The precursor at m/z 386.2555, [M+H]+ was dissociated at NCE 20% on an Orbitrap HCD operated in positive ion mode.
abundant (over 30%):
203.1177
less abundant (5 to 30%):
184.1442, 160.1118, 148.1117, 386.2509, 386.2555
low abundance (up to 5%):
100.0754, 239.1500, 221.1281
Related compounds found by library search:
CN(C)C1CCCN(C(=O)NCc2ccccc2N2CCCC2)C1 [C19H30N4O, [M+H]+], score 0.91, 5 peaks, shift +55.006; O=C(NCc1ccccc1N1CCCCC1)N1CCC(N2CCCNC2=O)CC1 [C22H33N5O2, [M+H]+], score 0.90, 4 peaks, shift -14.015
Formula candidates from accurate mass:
C21H31N5O2 (+1.2 ppm), C16H34F3N5S (-1.2 ppm), C15H37Cl2N7 (-1.4 ppm); 16 CHNOPSFCl formulas within 5 ppm
MolecularFormula:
C21H31N5O2
Assign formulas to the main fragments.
203.1177 C12H15N2O+, 184.1442 C9H18N3O+, 160.1118 C11H14N+, 148.1117 C10H14N+, 100.0754 C5H10NO+
Write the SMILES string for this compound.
O=C(NCc1ccccc1N1CCCC1)N1CCN(C(=O)N2CCCC2)CC1
